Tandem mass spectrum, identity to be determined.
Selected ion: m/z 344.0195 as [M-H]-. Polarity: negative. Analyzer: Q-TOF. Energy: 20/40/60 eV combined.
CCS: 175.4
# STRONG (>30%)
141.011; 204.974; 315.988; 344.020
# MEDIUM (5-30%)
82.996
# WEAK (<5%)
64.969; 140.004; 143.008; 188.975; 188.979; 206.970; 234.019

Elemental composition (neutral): C14H16ClNO3S2. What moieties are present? sulfonamide; benzene ring; thiophene; aryl chloride. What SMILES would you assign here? CCOc1cc(C)c(Cl)cc1S(=O)(=O)NCc1cccs1.
